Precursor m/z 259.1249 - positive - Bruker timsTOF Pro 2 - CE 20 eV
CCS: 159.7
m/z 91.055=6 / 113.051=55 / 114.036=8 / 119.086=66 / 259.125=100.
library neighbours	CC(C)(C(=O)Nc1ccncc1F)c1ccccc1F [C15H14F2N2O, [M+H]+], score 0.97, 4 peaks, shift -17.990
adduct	[M+H]+
neutral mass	258.1168
formula	C15H15FN2O
smiles	CC(C)(C(=O)Nc1ccncc1F)c1ccccc1
